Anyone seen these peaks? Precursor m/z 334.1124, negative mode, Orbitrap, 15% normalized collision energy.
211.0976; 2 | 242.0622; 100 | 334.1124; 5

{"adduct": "[M-H]-", "neutral_mass": "335.1205", "formula": "C18H17N5S", "smiles": "CCn1c(SCc2cccnc2)nnc1-c1c[nH]c2ccccc12"}
